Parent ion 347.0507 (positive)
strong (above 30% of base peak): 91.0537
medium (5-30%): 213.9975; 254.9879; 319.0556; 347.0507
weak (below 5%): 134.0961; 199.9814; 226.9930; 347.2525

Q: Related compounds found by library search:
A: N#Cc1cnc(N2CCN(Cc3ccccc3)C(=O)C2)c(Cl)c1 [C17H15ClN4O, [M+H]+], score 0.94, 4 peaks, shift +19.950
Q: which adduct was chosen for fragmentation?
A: [M+H]+
Q: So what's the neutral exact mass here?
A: 346.0429
Q: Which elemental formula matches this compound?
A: C15H15BrN4O
Q: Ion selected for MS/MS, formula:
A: C15H16BrN4O+
Q: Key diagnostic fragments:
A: 91.0537 = benzyl/tropylium
Q: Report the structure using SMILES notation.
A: O=C1CN(c2ncc(Br)cn2)CCN1Cc1ccccc1
Q: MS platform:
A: Orbitrap ID-X
Q: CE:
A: NCE 20
